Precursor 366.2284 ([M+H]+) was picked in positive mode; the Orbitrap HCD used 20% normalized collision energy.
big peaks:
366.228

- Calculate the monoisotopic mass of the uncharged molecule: 365.2216
- Formula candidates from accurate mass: C21H27N5O (-1.2 ppm), C18H28FN5O2 (-4.3 ppm), C15H32ClN5O3 (+4.8 ppm); 12 CHNOPSFCl formulas within 5 ppm
- MolecularFormula: C21H27N5O
